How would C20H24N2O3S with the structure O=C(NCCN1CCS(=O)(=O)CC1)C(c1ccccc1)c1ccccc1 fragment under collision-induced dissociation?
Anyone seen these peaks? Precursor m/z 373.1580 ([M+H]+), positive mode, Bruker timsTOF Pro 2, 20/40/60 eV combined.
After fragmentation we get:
abundant, > 30 %: 167.0865 [C13H11+] 238.1232 [C16H16NO+] 373.1587 [C20H25N2O3S+]
less abundant, 5–30 %: 132.0817 [C9H10N+] 152.0629 162.0592 [C6H12NO2S+] 165.0706 [C13H9+]
Collision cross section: 192.3
